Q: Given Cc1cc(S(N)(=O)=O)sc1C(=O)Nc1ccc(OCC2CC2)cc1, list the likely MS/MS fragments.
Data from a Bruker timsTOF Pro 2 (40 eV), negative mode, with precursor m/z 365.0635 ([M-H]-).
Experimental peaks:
strong (>30%): 175.984
medium (5-30%): 103.981 175.990
